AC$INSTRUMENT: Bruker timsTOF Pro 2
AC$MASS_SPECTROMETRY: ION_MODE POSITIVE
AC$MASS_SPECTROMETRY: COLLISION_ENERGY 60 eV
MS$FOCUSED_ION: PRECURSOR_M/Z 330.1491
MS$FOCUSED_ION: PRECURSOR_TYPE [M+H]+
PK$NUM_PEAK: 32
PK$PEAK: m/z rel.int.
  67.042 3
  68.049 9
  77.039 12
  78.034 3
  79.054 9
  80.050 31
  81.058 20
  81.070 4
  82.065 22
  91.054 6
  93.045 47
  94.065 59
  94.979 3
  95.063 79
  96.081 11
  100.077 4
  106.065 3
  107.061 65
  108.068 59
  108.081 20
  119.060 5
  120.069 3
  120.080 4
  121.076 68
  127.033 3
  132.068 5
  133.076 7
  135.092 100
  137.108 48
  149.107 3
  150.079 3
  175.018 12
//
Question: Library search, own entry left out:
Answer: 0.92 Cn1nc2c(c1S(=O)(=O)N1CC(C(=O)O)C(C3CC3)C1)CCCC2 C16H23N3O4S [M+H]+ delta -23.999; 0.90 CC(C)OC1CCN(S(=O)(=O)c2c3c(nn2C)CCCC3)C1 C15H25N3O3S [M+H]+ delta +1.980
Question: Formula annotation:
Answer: C14H23N3O4S
Question: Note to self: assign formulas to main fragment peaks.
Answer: 135.092 C8H11N2+, 121.076 C7H9N2+, 107.061 C6H7N2+
Question: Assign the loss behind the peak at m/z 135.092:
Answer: C6H13NO4S
Question: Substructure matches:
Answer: alcohol; methoxy; sulfonamide; pyrrolidine; pyrazole
Question: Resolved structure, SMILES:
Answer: COC1CC(CO)N(S(=O)(=O)c2c3c(nn2C)CCCC3)C1
